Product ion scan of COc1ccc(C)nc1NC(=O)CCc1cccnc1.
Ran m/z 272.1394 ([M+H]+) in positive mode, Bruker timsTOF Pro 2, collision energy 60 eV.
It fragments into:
**Major (30-100%)** 95.0606 / 106.0656 / 124.0634
**Moderate (5-30%)** 77.0384 / 78.0337 / 79.0539 / 80.0492 / 92.0496 / 93.0570 / 96.0678 / 123.0557 / 134.0607 / 139.0873
**Minor (0-5%)** 65.0385 / 96.0445 / 97.0529
